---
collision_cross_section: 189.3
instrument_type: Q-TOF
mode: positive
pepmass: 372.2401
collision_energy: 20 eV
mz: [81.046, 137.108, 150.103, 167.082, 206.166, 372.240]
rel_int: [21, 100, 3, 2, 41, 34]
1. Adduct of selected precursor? [M+H]+
2. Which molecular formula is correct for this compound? C20H29N5O2
3. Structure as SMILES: O(c1ccnc(CNC(C)=O)c1)C1CCN(Cc2cnn(C(C)(C)C)c2)C1
